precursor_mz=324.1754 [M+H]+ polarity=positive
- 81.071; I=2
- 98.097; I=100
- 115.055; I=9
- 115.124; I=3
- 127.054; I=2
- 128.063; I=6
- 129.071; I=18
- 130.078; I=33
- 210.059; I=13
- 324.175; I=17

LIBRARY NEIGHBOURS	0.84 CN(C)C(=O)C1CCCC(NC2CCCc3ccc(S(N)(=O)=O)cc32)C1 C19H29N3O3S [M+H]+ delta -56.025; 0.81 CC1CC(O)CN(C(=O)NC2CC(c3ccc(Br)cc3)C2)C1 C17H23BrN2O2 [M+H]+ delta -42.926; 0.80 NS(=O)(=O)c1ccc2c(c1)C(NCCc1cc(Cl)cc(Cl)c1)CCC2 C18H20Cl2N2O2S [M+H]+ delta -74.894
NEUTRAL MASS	323.1667
CANDIDATE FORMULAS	C12H25N3O7 (-3.5 ppm), C8H21F4N7O2 (-3.6 ppm), C16H25N3O2S (+4.3 ppm), C18H23F2NO2 (-4.8 ppm); 27 CHNOPSFCl formulas within 10 ppm
FORMULA	C16H25N3O2S
NAME	8-[(azepan-3-yl)amino]-5,6,7,8-tetrahydronaphthalene-2-sulfonamide
SMILES	NS(=O)(=O)c1ccc2c(c1)C(NC1CCCCNC1)CCC2
INSTRUMENT	Bruker timsTOF Pro 2
COLLISION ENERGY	stepped 20/40/60 eV
CCS	172.9
